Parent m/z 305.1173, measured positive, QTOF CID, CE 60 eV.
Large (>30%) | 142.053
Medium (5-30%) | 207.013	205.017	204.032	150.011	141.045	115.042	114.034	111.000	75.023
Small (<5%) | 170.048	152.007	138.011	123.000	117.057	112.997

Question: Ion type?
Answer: [M+H]+
Question: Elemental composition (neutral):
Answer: C15H17ClN4O
Question: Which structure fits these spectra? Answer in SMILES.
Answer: C1(C)CNCCN1C(=O)c1ccn(-c2ccccc2Cl)n1
